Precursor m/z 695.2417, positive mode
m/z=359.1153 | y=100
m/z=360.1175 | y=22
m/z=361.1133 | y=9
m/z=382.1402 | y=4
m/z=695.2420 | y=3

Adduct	[2M+Na]+
Formula	C15H20N4O3S
Instrument	Bruker timsTOF Pro 2
Collision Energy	20/40/60 eV combined
Ccs	259.6
